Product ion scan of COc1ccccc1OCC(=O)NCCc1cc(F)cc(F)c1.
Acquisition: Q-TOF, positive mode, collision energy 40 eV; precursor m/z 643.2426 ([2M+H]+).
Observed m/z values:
mass | 137.060 | 158.081 | 170.075 | 322.125
rel_int | 19 | 4 | 4 | 100
label | C8H9O2+ | - | - | C17H18F2NO3+
Ion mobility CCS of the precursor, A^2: 238.4
